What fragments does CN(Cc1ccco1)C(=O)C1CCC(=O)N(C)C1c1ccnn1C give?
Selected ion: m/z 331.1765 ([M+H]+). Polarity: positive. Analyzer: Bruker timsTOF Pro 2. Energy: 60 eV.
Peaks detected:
81.034 [100] C5H5O+
83.061 [10] C4H7N2+
92.050 [6] C6H6N+
95.061 [4] C5H7N2+
106.066 [5] C7H8N+
118.053 [5] C7H6N2+
119.061 [6] C7H7N2+
133.076 [6] C8H9N2+
135.092 [3] C8H11N2+
145.041 [5] C8H5N2O+
147.056 [21] C8H7N2O+
161.071 [4] C9H9N2O+
